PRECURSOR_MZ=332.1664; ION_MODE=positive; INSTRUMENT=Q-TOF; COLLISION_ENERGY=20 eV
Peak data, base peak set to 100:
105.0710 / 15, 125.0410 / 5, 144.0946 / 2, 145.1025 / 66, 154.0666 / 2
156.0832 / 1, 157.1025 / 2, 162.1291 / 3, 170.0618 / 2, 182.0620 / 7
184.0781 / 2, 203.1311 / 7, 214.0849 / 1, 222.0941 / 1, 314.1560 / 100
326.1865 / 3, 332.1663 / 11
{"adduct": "[M+H]+", "neutral_mass": "331.1584", "precursor_ion": "C19H23FNO3+", "fragments": "314.1560 C19H21FNO2+; 182.0620 C9H9FNO2+; 125.0410 C7H6FO+", "neutral_losses": "H2O (water) to 314.1560", "formula": "C19H22FNO3", "rdbe": "9", "groups": "amide, alcohol, benzene ring, aryl fluoride", "smiles": "Cc1ccc(CC(CO)CNC(=O)COc2ccc(F)cc2)cc1", "name": "2-(4-fluorophenoxy)-N-{3-hydroxy-2-[(4-methylphenyl)methyl]propyl}acetamide"}
